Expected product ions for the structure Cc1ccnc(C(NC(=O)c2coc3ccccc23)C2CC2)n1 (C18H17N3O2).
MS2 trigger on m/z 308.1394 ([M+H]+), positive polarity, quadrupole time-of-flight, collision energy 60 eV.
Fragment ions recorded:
+++ (>30%)	145.0292 [C9H5O2+],132.0688 [C8H8N2+],131.0611 [C8H7N2+],89.0394 [C7H5+]
++ (5-30%)	147.0924 [C9H11N2+],145.0768 [C9H9N2+],117.0342 [C8H5O+],104.0501 [C7H6N+]
+ (<5%)	108.0690 [C6H8N2+],105.0575 [C7H7N+],80.0504 [C5H6N+],78.0346 [C5H4N+],77.0395 [C6H5+]
Collision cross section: 173.6
